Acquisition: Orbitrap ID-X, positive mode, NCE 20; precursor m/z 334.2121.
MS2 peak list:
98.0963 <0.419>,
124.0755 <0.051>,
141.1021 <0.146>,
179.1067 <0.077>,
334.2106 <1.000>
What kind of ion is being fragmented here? [M+H]+
Neutral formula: C18H27N3O3
Identify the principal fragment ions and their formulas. 141.1021 C7H13N2O+; 124.0755 C7H10NO+; 98.0963 C6H12N+
What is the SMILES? CCOc1ccc(C=NNC(=O)CN2CCCCC2)cc1OCC
